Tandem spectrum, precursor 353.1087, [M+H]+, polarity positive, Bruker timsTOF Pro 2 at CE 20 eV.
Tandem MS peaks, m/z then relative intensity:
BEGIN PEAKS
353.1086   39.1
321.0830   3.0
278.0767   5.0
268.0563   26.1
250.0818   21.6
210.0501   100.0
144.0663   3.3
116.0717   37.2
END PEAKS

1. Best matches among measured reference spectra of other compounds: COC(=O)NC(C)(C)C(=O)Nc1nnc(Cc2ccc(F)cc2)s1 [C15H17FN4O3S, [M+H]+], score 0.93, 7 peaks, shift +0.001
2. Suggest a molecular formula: C15H17FN4O3S
3. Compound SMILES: COC(=O)NC(C)(C)C(=O)Nc1nnc(Cc2cccc(F)c2)s1
